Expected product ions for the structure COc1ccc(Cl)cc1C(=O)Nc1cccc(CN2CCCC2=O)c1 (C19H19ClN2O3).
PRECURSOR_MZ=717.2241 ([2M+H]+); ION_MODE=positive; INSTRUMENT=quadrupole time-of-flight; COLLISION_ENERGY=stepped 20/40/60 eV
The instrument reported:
BEGIN PEAKS
	x:359.116; intensity:100
	x:274.063; intensity:51
	x:169.005; intensity:13
	x:239.094; intensity:9
	x:341.106; intensity:5
	x:132.045; intensity:3
	x:98.061; intensity:2
	x:231.056; intensity:2
END PEAKS
